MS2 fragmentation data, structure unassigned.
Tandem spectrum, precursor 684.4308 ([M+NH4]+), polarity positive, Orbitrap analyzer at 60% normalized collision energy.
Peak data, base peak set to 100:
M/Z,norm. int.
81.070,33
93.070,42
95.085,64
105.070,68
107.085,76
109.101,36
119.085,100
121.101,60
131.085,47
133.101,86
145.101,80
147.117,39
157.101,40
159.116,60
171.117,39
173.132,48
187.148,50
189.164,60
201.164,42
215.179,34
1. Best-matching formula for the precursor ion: C36H62NO11+
2. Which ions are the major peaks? 145.101 C11H13+; 133.101 C10H13+; 119.085 C9H11+
3. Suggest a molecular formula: C36H58O11
4. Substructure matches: ester, alcohol, glycoside
5. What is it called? chebuloside II
6. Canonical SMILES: CC1(C)CCC2(C(=O)OC3OC(CO)C(O)C(O)C3O)CCC3(C)C(=CCC4C5(C)CC(O)C(O)C(C)(CO)C5C(O)CC43C)C2C1
